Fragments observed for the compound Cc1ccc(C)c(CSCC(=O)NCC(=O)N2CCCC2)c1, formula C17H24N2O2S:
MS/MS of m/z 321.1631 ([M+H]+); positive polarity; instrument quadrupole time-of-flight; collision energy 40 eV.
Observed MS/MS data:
x <- c(72.0810, 91.0544, 117.0700, 119.0859, 129.1027)
RelativeIntensity <- c(10, 9, 3, 100, 5)
ann <- c("C4H10N+", "C7H7+", "C9H9+", "C9H11+", "C6H13N2O+")
Ion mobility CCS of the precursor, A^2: 171.2
